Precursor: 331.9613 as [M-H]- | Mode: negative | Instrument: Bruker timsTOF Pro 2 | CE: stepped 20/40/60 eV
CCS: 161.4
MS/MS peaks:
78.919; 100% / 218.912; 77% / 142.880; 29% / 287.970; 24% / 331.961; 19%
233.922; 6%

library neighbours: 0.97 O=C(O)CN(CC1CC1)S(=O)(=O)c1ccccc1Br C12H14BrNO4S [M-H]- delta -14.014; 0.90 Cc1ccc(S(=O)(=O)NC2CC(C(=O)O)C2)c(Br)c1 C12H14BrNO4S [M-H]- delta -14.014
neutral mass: 332.9670
formula: C11H12BrNO4S
precursor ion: C11H11BrNO4S-
fragments: 287.970 C10H11BrNO2S-; 233.922 C6H5BrNO2S-; 218.912 C6H4BrO2S-; 78.919 Br-
diagnostic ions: 78.919 = bromide
smiles: O=S(=O)(NC1CC(C(=O)O)C1)c1ccccc1Br
